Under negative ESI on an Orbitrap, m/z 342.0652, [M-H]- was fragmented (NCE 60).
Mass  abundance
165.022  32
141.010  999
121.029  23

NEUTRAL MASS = 343.0724
CANDIDATE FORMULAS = C17H14ClN3O3 (+0.3 ppm), C11H17F3N3O2PS (-1.9 ppm), C18H9F4N3 (-2.3 ppm), C9H12F3N5O6 (-4.3 ppm), C11H14F4N3O3P (+4.6 ppm); 44 CHNOPSFCl formulas within 5 ppm
FORMULA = C17H14ClN3O3
SMILES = Cc1cc(Cl)ccc1OCC(=O)Nc1nonc1-c1ccccc1
NAME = 2-(4-chloro-2-methylphenoxy)-N-(4-phenyl-1,2,5-oxadiazol-3-yl)acetamide
